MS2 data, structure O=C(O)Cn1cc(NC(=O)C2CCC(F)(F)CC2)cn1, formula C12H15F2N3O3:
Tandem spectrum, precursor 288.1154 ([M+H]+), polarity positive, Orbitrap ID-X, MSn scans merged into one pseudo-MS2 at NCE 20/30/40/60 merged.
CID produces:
79.054 / 462 <C6H7+>; 96.055 / 139 <C4H6N3+>; 99.060 / 773 <C6H8F+>; 222.104 / 771 <C11H13FN3O+>; 242.110 / 126 <C11H14F2N3O+>; 248.103 / 222 <C12H14N3O3+>; 268.109 / 999 <C12H15FN3O3+>; 288.116 / 345 <C12H16F2N3O3+>
